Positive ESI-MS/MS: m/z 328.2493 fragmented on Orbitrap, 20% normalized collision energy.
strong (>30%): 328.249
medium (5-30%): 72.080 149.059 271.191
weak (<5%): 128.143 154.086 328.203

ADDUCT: [M+H]+
FORMULA: C19H29N5
GROUPS: tertiary amine, pyrimidine
SMILES: Cc1c(C)n(C2CCCC2)c2ncnc(N3CCCN(C)CC3)c12
